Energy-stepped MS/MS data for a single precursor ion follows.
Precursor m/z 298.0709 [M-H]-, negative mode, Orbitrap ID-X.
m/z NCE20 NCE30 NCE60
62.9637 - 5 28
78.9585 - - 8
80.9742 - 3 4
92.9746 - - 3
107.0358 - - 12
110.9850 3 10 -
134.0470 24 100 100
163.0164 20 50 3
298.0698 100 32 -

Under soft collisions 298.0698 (C10H13N5O4P-) leads; under hard collisions 134.0470 (C5H4N5-) leads.
1. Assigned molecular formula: C10H14N5O4P
2. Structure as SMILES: Nc1ncc2ncn(CC3(OCP(=O)(O)O)CC3)c2n1
3. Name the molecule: Besifovir
